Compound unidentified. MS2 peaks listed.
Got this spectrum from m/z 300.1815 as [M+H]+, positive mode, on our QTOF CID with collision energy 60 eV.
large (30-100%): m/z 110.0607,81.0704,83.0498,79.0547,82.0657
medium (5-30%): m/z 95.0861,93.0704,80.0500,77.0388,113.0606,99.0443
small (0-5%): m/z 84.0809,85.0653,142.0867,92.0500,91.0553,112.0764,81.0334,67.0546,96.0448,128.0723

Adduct [M+H]+ -> M = 300.1815 - 1.0073 = 299.1742 Da
Formula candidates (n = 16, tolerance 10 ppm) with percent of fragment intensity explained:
C16H21N5O -1.3 ppm, 93%
C15H25NO5 +3.2 ppm, 99%
C13H22FN5O2 -5.1 ppm, 99%
C14H26N3O2P -6.8 ppm, 99%
Parsimony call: C15H25NO5 (+3.2 ppm, RDBE 4) beats C13H22FN5O2, which covers the fragments equally but needs more heteroatom kinds.
So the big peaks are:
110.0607 C6H8NO+, loss of C9H18O4
95.0861 C7H11+, loss of C8H15NO5
93.0704 C7H9+, loss of C8H17NO5
83.0498 C5H7O+, loss of C10H19NO4
82.0657 C5H8N+, loss of C10H18O5
81.0704 C6H9+, loss of C9H17NO5
80.0500 C5H6N+, loss of C10H20O5
79.0547 C6H7+, loss of C9H19NO5
77.0388 C6H5+, loss of C9H21NO5
Explained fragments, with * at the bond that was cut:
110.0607 *N1CCC(*)(COC)C1
83.0498 *C1CCC(C)O1
Answer: C15H25NO5, COCC1(C(=O)O)CCN(C(=O)CCC2CCC(C)O2)C1
